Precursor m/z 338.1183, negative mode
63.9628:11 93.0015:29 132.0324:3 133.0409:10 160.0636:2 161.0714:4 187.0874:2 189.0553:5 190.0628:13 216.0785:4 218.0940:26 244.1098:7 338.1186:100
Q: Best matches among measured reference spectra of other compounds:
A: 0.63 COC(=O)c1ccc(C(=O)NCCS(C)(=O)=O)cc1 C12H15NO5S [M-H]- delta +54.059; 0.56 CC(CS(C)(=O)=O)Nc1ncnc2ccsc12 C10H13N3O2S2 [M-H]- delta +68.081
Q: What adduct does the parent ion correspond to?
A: [M-H]-
Q: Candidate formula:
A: C15H21N3O4S
Q: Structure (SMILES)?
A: CCn1c(=O)[nH]c2ccc(C(=O)N(C)CCS(=O)(=O)CC)cc21
Q: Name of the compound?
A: N-[2-(ethanesulfonyl)ethyl]-3-ethyl-N-methyl-2-oxo-2,3-dihydro-1H-1,3-benzodiazole-5-carboxamide
Q: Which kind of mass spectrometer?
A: Bruker timsTOF Pro 2
Q: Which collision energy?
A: stepped 20/40/60 eV
Q: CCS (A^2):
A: 179.3
